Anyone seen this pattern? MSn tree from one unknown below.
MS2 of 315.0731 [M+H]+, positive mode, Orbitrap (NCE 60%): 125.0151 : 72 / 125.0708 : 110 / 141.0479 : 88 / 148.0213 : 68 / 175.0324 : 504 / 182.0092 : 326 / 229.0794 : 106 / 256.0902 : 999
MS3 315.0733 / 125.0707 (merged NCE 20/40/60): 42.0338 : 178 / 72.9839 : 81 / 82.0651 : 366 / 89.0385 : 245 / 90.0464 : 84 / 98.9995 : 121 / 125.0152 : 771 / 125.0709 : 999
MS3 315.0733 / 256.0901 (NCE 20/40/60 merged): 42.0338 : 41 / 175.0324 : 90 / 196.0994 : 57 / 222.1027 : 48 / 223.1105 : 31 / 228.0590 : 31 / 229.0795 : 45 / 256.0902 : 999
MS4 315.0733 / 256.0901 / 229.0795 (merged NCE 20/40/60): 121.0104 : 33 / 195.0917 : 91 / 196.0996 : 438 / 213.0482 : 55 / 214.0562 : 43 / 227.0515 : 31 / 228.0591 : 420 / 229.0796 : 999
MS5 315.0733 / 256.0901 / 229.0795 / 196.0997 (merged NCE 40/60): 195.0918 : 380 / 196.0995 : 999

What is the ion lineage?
C15H15N4S2+, minus CHNS gives C14H14N3S+, minus CHN gives C13H13N2S+, minus HS gives C13H12N2+
{"formula": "C15H14N4S2", "smiles": "Cc1cc(C)nc(Sc2ncnc3sc4c(c23)CCC4)n1", "name": "4-[(4,6-dimethyl-2-pyrimidinyl)sulfanyl]-6,7-dihydro-5H-cyclopenta[4,5]thieno[2,3-d]pyrimidine"}
